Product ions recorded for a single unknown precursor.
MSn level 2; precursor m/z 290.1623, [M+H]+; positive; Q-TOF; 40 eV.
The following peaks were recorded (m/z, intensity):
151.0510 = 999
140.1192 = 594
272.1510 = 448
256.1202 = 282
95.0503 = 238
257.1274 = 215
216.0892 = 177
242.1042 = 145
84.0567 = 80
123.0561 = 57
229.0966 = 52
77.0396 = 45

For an [M+H]+ ion, the uncharged species has mass 290.1623 - 1.0073 = 289.1550 Da.
Only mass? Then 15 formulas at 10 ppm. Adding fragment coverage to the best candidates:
C11H20FN5O3 0.0 ppm, 87%
C12H24N3O3P -1.7 ppm, 70%
C14H19N5O2 +4.0 ppm, 87%
Result: C14H19N5O2 (+4.0 ppm, RDBE 8). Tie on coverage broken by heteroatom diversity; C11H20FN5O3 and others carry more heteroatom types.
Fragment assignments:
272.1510 C14H18N5O+, loss of water (H2O)
257.1274 C13H15N5O+, loss of CH5O
256.1202 C13H14N5O+, loss of CH6O
242.1042 C12H12N5O+, loss of C2H8O
216.0892 C10H10N5O+, loss of C4H10O
151.0510 C7H7N2O2+, loss of C7H13N3
140.1192 C7H14N3+, loss of C7H6N2O2
123.0561 C6H7N2O+, loss of C8H13N3O
84.0567 C3H6N3+, loss of C11H14N2O2
The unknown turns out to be N-(3-tert-butyl-1H-pyrazol-5-yl)-5,6-dimethyl-3-oxo-2,3-dihydropyridazine-4-carboxamide; its formula is C14H19N5O2 and its SMILES is Cc1n[nH]c(=O)c(C(=O)Nc2cc(C(C)(C)C)n[nH]2)c1C.
